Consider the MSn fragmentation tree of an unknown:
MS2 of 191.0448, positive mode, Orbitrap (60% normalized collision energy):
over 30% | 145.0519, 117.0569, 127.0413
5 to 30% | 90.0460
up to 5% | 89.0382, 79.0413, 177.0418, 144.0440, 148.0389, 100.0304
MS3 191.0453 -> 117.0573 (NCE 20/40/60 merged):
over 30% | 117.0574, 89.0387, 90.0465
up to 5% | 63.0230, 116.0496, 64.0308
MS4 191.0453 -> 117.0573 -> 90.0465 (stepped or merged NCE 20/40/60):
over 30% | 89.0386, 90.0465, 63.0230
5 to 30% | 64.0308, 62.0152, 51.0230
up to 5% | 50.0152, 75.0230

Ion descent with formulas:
C9H7N2O3+ -(CNO3)-> C8H7N+ -(CHN)-> C7H6+
{"adduct": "[M+H]+", "formula": "C9H6N2O3", "smiles": "O=[N+]([O-])c1ccc(O)c2ncccc12", "name": "Nitroxoline"}
